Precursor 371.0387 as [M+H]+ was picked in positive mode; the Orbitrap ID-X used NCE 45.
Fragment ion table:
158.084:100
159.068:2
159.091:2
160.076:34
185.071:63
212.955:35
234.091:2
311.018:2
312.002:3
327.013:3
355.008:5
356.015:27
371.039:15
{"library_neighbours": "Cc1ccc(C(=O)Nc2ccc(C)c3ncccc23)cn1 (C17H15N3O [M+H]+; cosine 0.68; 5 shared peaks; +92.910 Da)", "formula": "C18H15BrN2O2", "precursor_ion": "C18H16BrN2O2+", "fragments": "356.015 C17H13BrN2O2+; 355.008 C17H12BrN2O2+; 212.955 C8H6BrO2+; 185.071 C11H9N2O+; 158.084 C10H10N2+", "smiles": "c1(C(=O)Nc2cccc3nc(C)ccc23)cc(Br)ccc1OC"}
